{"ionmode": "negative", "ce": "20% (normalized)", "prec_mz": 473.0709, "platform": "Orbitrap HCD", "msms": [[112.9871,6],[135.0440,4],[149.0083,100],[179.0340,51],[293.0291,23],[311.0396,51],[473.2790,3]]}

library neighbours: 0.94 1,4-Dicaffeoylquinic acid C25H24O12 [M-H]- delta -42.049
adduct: [M-H]-
formula: C22H18O12
precursor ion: C22H17O12-
rdbe: 14
class: Carboxylic acids and derivatives / Tetracarboxylic acids and derivatives
np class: Shikimates and Phenylpropanoids; Phenylpropanoids (C6-C3); Cinnamic acids and derivatives
groups: carboxylic acid, ester, phenol, benzene ring
smiles: O=C(C=Cc1ccc(O)c(O)c1)OC(C(=O)O)C(OC(=O)C=Cc1ccc(O)c(O)c1)C(=O)O
name: Chicoric acid
